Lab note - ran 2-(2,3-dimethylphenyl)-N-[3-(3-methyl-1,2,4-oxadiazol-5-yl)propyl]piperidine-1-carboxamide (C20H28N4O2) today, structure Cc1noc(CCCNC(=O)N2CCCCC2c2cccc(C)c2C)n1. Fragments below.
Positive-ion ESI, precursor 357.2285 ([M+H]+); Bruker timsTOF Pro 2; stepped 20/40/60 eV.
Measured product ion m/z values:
  77.040	0.03 = C6H5+
  79.055	0.03
  97.077	0.03 = C5H9N2+
  103.055	0.03 = C8H7+
  105.071	0.24 = C8H9+
  119.086	0.20 = C9H11+
  125.072	0.16 = C6H9N2O+
  133.066	1.00
  142.098	0.15 = C6H12N3O+
  143.087	0.03 = C11H11+
  145.102	0.04 = C11H13+
  168.077	0.17 = C7H10N3O2+
  173.133	0.12 = C13H17+
  190.160	0.51 = C13H20N+
  216.139	0.27 = C14H18NO+
  357.230	0.24 = C20H29N4O2+
Collision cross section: 185.5
